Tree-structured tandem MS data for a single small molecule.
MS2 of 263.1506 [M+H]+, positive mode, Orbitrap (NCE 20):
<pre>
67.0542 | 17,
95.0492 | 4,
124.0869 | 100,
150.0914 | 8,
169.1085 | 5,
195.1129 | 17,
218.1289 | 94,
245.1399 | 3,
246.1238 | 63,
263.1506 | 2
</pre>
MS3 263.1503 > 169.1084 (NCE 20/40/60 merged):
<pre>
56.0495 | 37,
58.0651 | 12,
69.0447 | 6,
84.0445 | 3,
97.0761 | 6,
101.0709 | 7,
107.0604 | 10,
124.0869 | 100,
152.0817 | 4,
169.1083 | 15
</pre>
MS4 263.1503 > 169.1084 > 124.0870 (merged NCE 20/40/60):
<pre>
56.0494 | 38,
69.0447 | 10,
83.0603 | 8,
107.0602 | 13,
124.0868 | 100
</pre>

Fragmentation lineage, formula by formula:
C13H19N4O2+ -(C6H6O)-> C7H13N4O+ -(CH3NO)-> C6H10N3+
1. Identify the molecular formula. C13H18N4O2
2. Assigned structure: CC(Cn1cccn1)(NC(=O)C1CC=CC1)C(N)=O
